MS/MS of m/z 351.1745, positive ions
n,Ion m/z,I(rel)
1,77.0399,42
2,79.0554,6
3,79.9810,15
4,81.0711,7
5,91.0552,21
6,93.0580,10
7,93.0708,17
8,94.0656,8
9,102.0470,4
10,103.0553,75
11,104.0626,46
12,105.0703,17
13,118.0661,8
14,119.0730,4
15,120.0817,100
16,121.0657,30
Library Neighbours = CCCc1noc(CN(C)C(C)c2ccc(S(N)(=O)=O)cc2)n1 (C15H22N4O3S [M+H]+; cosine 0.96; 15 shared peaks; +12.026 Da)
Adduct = [M+H]+
Formula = C18H26N2O3S
Smiles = CC(C)=CC1C(C(=O)NC(C)c2ccc(S(N)(=O)=O)cc2)C1(C)C
Instrument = Bruker timsTOF Pro 2
Collision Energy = 60 eV
Ccs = 196.1
